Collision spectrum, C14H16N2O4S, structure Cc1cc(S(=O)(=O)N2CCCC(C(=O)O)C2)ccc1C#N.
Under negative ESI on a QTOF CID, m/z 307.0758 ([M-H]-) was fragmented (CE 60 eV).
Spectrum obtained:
# INTENSE [> 30 %]
116.050; 131.061; 132.045
# FAINT [≤ 5 %]
64.969; 115.030; 117.022; 129.047; 180.012
Collision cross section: 165.0
